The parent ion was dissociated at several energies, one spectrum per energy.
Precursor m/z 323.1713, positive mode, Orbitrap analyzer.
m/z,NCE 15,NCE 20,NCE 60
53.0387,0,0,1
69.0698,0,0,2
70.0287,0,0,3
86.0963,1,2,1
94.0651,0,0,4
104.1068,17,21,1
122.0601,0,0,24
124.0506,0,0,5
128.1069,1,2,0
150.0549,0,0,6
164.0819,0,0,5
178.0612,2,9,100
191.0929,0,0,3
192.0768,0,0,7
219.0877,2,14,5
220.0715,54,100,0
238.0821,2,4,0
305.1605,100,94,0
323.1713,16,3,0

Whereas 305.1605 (C15H21N4O3+) is the most intense fragment under gentle conditions, 178.0612 (C8H8N3O2+) prevails under harsh ones.
{"adduct": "[M+H]+", "formula": "C15H22N4O4", "smiles": "Cc1[nH]c2cc(=O)[nH]n2c(=O)c1CCC(=O)NC(CO)C(C)C"}
